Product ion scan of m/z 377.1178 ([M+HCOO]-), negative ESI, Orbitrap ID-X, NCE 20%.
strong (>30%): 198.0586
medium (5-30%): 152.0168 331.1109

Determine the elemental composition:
C17H20N2O3S
Which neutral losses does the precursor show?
CH2O2 (formic acid from the adduct) to 331.1109
Connectivity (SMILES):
CCOC(=O)c1c(NC(=O)Nc2ccccc2C)sc(C)c1C
